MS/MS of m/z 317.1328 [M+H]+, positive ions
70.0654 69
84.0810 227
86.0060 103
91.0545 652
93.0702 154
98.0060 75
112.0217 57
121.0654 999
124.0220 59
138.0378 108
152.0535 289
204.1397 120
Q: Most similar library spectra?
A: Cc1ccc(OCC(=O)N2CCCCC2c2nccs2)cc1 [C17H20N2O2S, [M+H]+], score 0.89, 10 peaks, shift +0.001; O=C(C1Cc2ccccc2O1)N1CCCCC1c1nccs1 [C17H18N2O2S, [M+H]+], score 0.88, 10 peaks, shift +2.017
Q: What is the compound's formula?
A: C17H20N2O2S
Q: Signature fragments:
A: 84.0810 = tetrahydropyridinium (piperidine type)
Q: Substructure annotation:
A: amide, benzene ring, piperidine, thiazole
Q: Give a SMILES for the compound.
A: C1CCCC(c2nccs2)N1C(=O)COc1ccccc1C
Q: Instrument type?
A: Bruker timsTOF Pro 2
Q: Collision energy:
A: 40 eV
Q: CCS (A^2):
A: 167.5
